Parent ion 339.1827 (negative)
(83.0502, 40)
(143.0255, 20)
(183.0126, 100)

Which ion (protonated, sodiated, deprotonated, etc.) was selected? [M-H]-
Which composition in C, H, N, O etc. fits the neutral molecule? C19H24N4O2
What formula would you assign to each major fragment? 83.0502 C5H7O-
What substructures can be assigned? urea; benzene ring; morpholine; pyrazole
Can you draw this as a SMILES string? O1CCN(C(=O)Nc2cn(C)nc2-c2ccccc2)CC12CCCC2
MS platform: Orbitrap ID-X
Which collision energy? NCE 60
